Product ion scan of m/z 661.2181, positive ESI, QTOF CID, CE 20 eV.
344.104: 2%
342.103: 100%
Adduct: [2M+Na]+
Formula: C16H15F2N3O2
